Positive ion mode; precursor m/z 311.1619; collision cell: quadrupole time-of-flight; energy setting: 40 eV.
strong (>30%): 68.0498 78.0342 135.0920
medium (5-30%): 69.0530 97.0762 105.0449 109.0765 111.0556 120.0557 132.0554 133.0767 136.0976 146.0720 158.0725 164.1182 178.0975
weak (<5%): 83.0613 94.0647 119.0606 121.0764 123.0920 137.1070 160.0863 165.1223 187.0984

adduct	[M+H]+
candidate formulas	C13H27O6P (+0.3 ppm), C16H18N6O (+1.3 ppm), C11H18F4N6 (+5.5 ppm), C9H23N6O4P (+9.0 ppm); 31 CHNOPSFCl formulas within 10 ppm
formula	C16H18N6O
fragments	135.0920 C8H11N2+, 78.0342 C5H4N+, 68.0498 C4H6N+
groups	tertiary amine; pyridine; pyrazole
smiles	C1C(n2nc(C)cc2C)CN1Cc1nc(-c2ccccn2)no1
name	2-(5-{[3-(3,5-dimethyl-1H-pyrazol-1-yl)azetidin-1-yl]methyl}-1,2,4-oxadiazol-3-yl)pyridine
